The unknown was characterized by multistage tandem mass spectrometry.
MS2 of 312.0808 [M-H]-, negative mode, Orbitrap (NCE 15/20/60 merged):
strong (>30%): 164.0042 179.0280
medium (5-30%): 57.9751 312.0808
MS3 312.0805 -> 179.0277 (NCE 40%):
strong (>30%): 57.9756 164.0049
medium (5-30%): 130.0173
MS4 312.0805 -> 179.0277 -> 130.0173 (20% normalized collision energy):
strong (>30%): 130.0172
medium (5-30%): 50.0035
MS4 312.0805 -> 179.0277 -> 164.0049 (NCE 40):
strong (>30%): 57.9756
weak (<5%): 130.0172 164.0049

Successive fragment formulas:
C16H14N3O2S- -(C8H7NO)-> C8H7N2OS- -(CH3)-> C7H4N2OS-
1. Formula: C16H15N3O2S
2. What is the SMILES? COc1ccc2nc(NC(=O)Nc3cccc(C)c3)sc2c1
3. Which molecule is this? 1-(6-methoxy-1,3-benzothiazol-2-yl)-3-(3-methylphenyl)urea
